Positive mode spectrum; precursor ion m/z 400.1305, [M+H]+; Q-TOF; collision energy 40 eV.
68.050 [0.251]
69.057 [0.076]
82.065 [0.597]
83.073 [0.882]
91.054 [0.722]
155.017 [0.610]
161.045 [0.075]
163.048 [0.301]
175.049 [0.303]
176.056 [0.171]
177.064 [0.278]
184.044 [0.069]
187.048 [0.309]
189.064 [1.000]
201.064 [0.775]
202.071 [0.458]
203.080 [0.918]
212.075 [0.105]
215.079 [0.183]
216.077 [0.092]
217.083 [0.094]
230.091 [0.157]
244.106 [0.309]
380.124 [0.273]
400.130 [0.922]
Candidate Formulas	C18H20F3N3O2S (+1.0 ppm), C12H22FN5O7S (+2.1 ppm), C21H14FN7O (-2.9 ppm), C11H21F4N3O8 (-8.2 ppm); 155 CHNOPSFCl formulas within 10 ppm
Formula	C18H20F3N3O2S
Precursor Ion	C18H21F3N3O2S+
Groups	sulfonamide; benzene ring; pyridine; trifluoromethyl
Name	1-(4-methylbenzenesulfonyl)-4-[5-(trifluoromethyl)pyridin-2-yl]-1,4-diazepane
Smiles	Cc1ccc(S(=O)(=O)N2CCCN(c3ccc(C(F)(F)F)cn3)CC2)cc1
